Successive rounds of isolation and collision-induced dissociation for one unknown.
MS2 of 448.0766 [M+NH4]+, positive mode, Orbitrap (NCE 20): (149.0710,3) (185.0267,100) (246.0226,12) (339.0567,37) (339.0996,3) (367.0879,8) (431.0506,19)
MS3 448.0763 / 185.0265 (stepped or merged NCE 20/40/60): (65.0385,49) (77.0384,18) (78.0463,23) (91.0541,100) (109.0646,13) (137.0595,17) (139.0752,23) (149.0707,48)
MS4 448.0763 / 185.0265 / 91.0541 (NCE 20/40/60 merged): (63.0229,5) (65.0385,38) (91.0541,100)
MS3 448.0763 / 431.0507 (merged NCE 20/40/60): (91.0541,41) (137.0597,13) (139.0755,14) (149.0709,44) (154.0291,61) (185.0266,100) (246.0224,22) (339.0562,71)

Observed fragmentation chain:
C17H23ClN3O5S2+, minus C9H14ClN3O2S gives C8H9O3S+, minus CH2O3S gives C7H7+
C17H23ClN3O5S2+, minus H3N gives C17H20ClN2O5S2+
{"formula": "C17H19ClN2O5S2", "smiles": "COc1ccc(S(=O)(=O)Nc2ccc(Cl)c(N3CCCS3(=O)=O)c2)cc1C"}
